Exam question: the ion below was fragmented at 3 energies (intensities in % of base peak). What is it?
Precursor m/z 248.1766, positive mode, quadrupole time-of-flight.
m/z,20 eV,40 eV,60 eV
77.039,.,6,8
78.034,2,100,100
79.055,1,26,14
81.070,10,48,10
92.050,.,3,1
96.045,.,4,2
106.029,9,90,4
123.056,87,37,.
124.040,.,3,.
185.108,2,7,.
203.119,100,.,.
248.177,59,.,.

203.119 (C12H15N2O+) dominates at low energy and 78.034 (C5H4N+) at high energy.
1. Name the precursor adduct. [M+H]+
2. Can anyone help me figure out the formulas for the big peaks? 203.119 C12H15N2O+, 123.056 C6H7N2O+, 106.029 C6H4NO+, 81.070 C6H9+, 79.055 C6H7+, 78.034 C5H4N+
3. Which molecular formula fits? C14H21N3O
4. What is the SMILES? CN(C)C1(CNC(=O)c2ccccn2)CCCC1
